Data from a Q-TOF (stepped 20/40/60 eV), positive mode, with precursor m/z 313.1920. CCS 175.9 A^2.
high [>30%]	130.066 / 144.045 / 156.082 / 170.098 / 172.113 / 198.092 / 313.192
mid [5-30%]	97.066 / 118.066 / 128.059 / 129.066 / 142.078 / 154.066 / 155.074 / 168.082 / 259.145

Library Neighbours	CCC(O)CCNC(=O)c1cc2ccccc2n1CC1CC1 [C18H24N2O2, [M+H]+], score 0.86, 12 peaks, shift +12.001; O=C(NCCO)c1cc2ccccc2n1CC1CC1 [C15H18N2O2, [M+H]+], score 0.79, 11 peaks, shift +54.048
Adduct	[M+H]+
Formula	C19H24N2O2
Fragments	198.092 C13H12NO+; 172.113 C12H14N+; 170.098 C12H12N+; 156.082 C11H10N+; 155.074 C11H9N+; 154.066 C11H8N+; 144.045 C9H6NO+; 130.066 C9H8N+
Smiles	O=C(NCCC1CCCO1)c1cc2ccccc2n1CC1CC1
